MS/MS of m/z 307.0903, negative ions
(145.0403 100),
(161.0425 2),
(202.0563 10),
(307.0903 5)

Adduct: [M-H]-
Candidate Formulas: C15H14F2N2O3 (+1.1 ppm), C18H16N2OS (-2.5 ppm), C11H13FN8S (+2.5 ppm), C7H18F2N4O5S (+3.2 ppm), C12H21ClF4S (-4.2 ppm); 29 CHNOPSFCl formulas within 5 ppm
Formula: C18H16N2OS
Fragments: 202.0563 C11H10N2S-
Groups: amide, benzene ring, thiazole
Smiles: C(=O)(Nc1nc(-c2ccc(C)cc2C)cs1)c1ccccc1
Name: INH1
Instrument: Orbitrap ID-X
Collision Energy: NCE 45%
